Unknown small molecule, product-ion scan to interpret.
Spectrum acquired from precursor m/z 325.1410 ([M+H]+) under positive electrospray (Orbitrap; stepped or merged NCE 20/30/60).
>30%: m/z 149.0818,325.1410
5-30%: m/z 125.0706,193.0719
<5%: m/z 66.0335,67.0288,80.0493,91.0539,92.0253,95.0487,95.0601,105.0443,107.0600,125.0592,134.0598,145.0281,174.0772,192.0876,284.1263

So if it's [M+H]+, the molecule itself is 325.1410 - 1.0073 = 324.1337 Da.
Candidate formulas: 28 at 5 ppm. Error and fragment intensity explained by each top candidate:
C16H16N6O2 +0.8 ppm, 100%
C13H17FN6O3 -2.8 ppm, 100%
C14H21N4O3P -4.3 ppm, 94%
C15H21ClN4O2 -4.9 ppm, 94%
Equal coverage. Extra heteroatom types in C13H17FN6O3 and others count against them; C16H16N6O2 stands (+0.8 ppm, RDBE 12).
Assigned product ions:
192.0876 C8H10N5O+, loss of C8H7NO
174.0772 C8H8N5+, loss of C8H9NO2
149.0818 C7H9N4+, loss of C9H8N2O2
95.0487 C6H7O+, loss of C10H10N6O
Assign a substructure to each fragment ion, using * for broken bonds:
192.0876 *NC(=O)c1nc2nc(C)cc(C)n2n1
149.0818 *c1nc2nc(C)cc(C)n2n1
95.0487 *Oc1cccc(*)c1
Formula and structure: C16H16N6O2; COc1cccc(C=NNC(=O)c2nc3nc(C)cc(C)n3n2)c1
